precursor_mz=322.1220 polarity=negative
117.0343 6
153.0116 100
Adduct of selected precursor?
[M-H]-
Give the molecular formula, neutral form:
C17H22ClNO3
Which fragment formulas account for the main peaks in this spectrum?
153.0116 C8H6ClO-, 117.0343 C8H5O-
Write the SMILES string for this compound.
CC1CC(CCNC(=O)C2COc3ccc(Cl)cc32)CCO1
Instrument:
Bruker timsTOF Pro 2
Energy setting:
40 eV
Collision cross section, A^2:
175.8
